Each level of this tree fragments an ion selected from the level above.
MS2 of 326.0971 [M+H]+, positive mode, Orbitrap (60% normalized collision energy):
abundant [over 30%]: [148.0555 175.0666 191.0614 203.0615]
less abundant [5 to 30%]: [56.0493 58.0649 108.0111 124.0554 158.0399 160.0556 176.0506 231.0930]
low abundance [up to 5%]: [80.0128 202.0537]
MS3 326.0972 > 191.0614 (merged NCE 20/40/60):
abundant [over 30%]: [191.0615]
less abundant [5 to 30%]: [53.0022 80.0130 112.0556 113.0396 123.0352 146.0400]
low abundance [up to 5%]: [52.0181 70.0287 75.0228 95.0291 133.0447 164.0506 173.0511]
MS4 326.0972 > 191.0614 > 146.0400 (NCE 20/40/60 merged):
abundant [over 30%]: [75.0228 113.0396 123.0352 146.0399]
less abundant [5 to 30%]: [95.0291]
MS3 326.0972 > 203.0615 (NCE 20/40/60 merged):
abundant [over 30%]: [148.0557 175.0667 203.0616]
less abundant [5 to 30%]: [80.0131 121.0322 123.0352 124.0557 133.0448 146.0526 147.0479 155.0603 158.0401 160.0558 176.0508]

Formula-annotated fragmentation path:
C14H17FN3O3S+ -(C4H9NO2S)-> C10H8FN2O+ -(CH3NO)-> C9H5FN+
C14H17FN3O3S+ -(C3H9NO2S)-> C11H8FN2O+
FORMULA: C14H16FN3O3S
SMILES: CS(=O)(=O)NCCCn1nc(-c2ccc(F)cc2)ccc1=O
